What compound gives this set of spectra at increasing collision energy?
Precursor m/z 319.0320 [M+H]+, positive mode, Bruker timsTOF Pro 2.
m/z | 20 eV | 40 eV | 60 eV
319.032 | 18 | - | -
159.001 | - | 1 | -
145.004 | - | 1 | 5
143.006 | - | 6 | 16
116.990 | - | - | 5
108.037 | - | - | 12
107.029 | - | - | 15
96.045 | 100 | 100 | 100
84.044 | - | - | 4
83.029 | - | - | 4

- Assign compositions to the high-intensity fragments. 143.006 C7H5ClF+; 108.037 C7H5F+; 107.029 C7H4F+; 96.045 C5H6NO+
- Provide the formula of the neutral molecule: C12H12ClFN2O3S
- Can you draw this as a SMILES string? Cc1cnc(CNS(=O)(=O)c2cc(C)c(F)cc2Cl)o1
